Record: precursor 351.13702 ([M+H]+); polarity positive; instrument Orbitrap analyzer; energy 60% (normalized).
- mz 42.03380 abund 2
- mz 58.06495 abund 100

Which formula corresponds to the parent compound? C20H19ClN4. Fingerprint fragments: 58.06495 = dimethyliminium. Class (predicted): Organoheterocyclic compounds > Quinolines and derivatives > Phenylquinolines. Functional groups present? tertiary amine; benzene ring; pyridine; aryl chloride. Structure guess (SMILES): CN(C)CCc1nnc2cc(-c3ccccc3)c3cc(Cl)ccc3n12.
